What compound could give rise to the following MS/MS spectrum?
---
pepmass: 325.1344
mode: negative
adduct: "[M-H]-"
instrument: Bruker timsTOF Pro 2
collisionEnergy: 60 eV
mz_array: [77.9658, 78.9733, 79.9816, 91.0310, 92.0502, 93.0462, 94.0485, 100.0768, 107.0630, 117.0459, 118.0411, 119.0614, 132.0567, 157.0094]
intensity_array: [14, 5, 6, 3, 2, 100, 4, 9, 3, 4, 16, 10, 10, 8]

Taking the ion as [M-H]-, the neutral mass is 325.1344 + 1.0073 = 326.1417 Da.
44 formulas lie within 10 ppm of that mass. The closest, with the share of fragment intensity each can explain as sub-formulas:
C14H22N4O3S +1.3 ppm, 100%
C14H20ClFN6 -1.6 ppm, 88%
C15H23N2O4P +6.5 ppm, 91%
C17H24FO3P -9.3 ppm, 88%
Checked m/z 77.9658 again - fits NO2S- under C14H22N4O3S, nothing fits under C15H23N2O4P.
The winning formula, C14H22N4O3S, shows a +1.3 ppm deviation and RDBE 6.
So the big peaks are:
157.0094 C5H5N2O2S-, loss of C9H16N2O
119.0614 C7H7N2-, loss of C7H14N2O3S
100.0768 C5H10NO-, loss of C9H11N3O2S
93.0462 C5H5N2-, loss of C9H16N2O3S
77.9658 NO2S-, loss of C14H21N3O
Which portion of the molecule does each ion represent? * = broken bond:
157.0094 *c1ncccc1S(N)(=O)=O
100.0768 *N(*)C(=O)C(C)(C)C
77.9658 *S(N)(=O)=O
With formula C14H22N4O3S, the structure that explains the spectrum is CC(C)(C)C(=O)N1CCN(c2ncccc2S(N)(=O)=O)CC1.
